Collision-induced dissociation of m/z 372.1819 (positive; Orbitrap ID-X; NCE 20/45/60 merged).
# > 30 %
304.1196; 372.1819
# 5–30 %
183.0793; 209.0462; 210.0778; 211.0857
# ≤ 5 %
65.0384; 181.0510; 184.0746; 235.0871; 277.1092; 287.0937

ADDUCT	[M+H]+
FORMULA	C22H21N5O
GROUPS	benzene ring, pyrazole, pyrimidine
SMILES	Nc1ncnc2c1c(-c1ccc(Oc3ccccc3)cc1)nn2C1CCCC1
